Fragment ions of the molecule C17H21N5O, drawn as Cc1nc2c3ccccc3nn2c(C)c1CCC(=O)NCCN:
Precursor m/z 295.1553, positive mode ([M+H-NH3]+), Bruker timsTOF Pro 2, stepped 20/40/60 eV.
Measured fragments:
77.038/8
115.056/3
119.061/4
132.078/4
141.072/3
152.048/3
158.072/11
166.065/3
167.074/5
180.082/4
181.089/3
195.080/5
210.103/98
211.100/15
212.115/2
252.113/26
253.122/4
295.156/100
CCS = 168.3
